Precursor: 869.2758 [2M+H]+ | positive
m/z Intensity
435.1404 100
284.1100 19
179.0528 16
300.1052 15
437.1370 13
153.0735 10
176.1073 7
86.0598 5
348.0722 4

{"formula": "C21H26N2O4S2", "smiles": "O=C(NCc1ccc(S(=O)(=O)N2CCOCC2)cc1)c1cc2c(s1)CCCCC2", "name": "N-{[4-(morpholine-4-sulfonyl)phenyl]methyl}-4H,5H,6H,7H,8H-cyclohepta[b]thiophene-2-carboxamide", "instrument": "Bruker timsTOF Pro 2", "collision_energy": "60 eV", "ccs": "287.1"}
